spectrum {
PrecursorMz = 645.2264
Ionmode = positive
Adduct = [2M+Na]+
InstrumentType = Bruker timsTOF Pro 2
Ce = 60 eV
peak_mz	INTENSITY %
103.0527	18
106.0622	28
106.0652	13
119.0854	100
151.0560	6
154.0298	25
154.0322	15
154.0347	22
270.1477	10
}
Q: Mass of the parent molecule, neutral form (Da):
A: 311.1191
Q: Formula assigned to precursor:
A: C30H42N2NaO8S2+
Q: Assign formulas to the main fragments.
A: 154.0298 C5H9NNaOS+; 119.0854 C9H11+; 106.0622 C5H9NNa+
Q: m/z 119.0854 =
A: C9H11+
Q: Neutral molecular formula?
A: C15H21NO4S
Q: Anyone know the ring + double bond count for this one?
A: 6
Q: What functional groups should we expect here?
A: carboxylic acid; sulfonamide; benzene ring
Q: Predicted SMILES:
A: CCc1ccc(CS(=O)(=O)N(CC(=O)O)C2CCC2)cc1
